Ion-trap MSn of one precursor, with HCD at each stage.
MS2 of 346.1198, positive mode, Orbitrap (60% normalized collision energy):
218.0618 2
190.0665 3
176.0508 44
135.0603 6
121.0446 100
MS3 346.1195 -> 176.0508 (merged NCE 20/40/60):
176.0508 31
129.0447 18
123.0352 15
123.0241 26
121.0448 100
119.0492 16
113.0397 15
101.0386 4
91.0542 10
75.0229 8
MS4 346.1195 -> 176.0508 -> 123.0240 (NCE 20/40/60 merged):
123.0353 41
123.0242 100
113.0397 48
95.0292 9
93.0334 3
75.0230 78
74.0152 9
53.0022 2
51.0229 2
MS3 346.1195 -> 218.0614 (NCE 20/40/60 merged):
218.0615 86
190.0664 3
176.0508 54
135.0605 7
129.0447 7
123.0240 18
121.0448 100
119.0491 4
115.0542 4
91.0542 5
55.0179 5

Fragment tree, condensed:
C17H17FN3O4+ -(C7H10N2O3)-> C10H7FNO+ -(C3H3N)-> C7H4FO+
C17H17FN3O4+ -(C5H8N2O2)-> C12H9FNO2+
Question: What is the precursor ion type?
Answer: [M+H]+
Question: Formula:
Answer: C17H16FN3O4
Question: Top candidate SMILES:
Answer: O=C1CCC(NC(=O)CCc2ncc(-c3ccc(F)cc3)o2)C(=O)N1
